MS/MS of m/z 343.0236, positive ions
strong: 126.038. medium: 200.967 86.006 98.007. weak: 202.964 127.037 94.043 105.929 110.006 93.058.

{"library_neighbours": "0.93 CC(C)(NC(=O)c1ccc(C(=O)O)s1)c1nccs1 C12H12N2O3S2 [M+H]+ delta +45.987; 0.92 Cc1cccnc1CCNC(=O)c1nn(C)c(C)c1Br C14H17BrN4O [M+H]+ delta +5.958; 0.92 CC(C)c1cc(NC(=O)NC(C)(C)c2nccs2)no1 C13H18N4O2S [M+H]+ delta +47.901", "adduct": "[M+H]+", "formula": "C12H15BrN4OS", "precursor_ion": "C12H16BrN4OS+", "fragments": "200.967 C6H6BrN2O+, 126.038 C6H8NS+, 86.006 C3H4NS+", "smiles": "CCc1n[nH]c(C(=O)NC(C)(C)c2nccs2)c1Br", "instrument": "Bruker timsTOF Pro 2", "collision_energy": "60 eV", "ccs": "170.5"}
